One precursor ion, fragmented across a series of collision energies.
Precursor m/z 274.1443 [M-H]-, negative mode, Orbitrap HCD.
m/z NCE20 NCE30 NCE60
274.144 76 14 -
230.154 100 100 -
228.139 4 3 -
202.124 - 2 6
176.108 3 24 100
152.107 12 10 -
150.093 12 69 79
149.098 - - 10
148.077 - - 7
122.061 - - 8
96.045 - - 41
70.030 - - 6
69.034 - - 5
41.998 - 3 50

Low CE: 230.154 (C15H20NO-) most intense. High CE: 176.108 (C11H14NO-) most intense.
- For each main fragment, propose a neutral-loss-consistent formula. 230.154 C15H20NO-, 176.108 C11H14NO-, 152.107 C9H14NO-, 150.093 C9H12NO-, 149.098 C10H13O-, 96.045 C5H6NO-, 41.998 CNO-
- Molecular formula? C16H21NO3
- Give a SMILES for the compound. C1=CCC(C(=O)O)CC1NC(=O)C1CC2C=CC1CC2
